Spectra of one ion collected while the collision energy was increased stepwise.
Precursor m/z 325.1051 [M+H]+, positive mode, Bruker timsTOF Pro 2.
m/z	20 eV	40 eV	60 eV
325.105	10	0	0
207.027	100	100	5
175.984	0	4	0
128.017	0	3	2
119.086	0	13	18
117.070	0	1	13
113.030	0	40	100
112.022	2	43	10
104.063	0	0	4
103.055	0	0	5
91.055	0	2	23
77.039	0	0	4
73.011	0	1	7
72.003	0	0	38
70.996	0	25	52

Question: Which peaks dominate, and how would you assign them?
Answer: 119.086 C9H11+, 117.070 C9H9+, 113.030 C5H7NS+, 112.022 C5H6NS+, 91.055 C7H7+
Question: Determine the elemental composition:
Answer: C15H20N2O2S2
Question: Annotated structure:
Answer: Cc1ccc(C(C)N(C)S(=O)(=O)c2sc(C)nc2C)cc1
